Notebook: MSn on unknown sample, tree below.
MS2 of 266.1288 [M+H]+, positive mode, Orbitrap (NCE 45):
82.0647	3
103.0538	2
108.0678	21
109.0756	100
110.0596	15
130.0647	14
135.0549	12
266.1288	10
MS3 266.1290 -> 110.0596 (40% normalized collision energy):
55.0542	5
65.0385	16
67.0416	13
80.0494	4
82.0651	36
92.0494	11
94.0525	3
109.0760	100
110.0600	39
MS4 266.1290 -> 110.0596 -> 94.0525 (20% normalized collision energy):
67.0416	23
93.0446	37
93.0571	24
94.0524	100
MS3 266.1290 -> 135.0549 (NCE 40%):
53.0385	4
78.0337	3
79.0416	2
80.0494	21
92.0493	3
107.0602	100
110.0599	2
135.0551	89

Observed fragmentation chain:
C16H16N3O+ -(C9H9N)-> C7H7N2O+
Formula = C16H15N3O
Smiles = Cc1ccncc1NC(=O)C(C)c1cccc(C#N)c1
